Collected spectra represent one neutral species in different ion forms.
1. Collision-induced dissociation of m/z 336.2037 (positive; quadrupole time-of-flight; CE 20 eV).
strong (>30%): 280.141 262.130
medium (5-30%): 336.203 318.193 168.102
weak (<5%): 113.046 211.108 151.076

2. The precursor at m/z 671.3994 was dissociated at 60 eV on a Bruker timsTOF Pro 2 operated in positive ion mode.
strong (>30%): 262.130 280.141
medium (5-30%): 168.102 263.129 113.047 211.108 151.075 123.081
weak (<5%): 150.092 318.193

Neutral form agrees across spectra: 335.1964 from 336.2037 as [M+H]+; 335.1961 from 671.3994 as [2M+H]+.
Question: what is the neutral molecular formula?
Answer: C16H25N5O3
Question: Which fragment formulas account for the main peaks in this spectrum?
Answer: from the [2M+H]+ precursor, 280.141 C12H18N5O3+; 262.130 C12H16N5O2+; 211.108 C10H15N2O3+; 168.102 C9H14NO2+; 113.047 C3H5N4O+
Question: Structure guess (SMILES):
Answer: C1CC(=O)NC(C2CCCO2)C1NC(=O)c1ncn(C(C)(C)C)n1
